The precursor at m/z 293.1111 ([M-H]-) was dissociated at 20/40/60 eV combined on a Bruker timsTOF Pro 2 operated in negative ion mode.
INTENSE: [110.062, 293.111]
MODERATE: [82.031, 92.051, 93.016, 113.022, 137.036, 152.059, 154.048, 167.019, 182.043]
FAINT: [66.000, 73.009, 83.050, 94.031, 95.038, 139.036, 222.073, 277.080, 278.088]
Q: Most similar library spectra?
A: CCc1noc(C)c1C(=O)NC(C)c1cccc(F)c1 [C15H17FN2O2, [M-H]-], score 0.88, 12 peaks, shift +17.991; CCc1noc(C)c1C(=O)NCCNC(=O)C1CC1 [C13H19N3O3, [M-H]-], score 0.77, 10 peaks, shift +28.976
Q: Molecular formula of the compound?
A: C15H16F2N2O2
Q: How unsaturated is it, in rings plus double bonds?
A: 8
Q: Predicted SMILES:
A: CCc1noc(C)c1C(=O)NC(C)c1ccc(F)c(F)c1
